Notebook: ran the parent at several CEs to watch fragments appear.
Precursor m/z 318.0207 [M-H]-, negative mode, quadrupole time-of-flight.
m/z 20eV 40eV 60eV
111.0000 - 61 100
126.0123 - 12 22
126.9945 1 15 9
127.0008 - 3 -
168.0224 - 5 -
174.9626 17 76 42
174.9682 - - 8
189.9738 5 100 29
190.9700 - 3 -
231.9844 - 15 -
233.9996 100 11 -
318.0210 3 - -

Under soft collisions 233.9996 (C8H9ClNO3S-) leads; under hard collisions 111.0000 (C6H4Cl-) leads.
What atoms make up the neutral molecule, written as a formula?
C12H14ClNO5S
Elucidated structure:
O=C(O)CC1CN(S(=O)(=O)c2ccc(Cl)cc2)CCO1
Name:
2-[4-(4-chlorobenzenesulfonyl)morpholin-2-yl]acetic acid
